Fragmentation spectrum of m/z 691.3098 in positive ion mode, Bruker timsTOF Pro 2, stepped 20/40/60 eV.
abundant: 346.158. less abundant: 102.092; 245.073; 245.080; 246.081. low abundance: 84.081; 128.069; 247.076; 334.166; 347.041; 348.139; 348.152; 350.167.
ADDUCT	[2M+H]+
FORMULA	C18H23N3O2S
FRAGMENTS	346.158 C18H24N3O2S+; 128.069 C6H10NO2+; 102.092 C5H12NO+
GROUPS	alcohol, urea, benzene ring, piperidine, thiazole
SMILES	Cc1cccc(Cc2sc(NC(=O)N3CCC(O)CC3)nc2C)c1
